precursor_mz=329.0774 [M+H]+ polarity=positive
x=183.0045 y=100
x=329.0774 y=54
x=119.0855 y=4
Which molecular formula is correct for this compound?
C17H16N2OS2
Tentative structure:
Cc1ccc(CC(=O)Nc2nc(-c3cccs3)cs2)c(C)c1
MS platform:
Orbitrap ID-X
Which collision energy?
NCE 20%
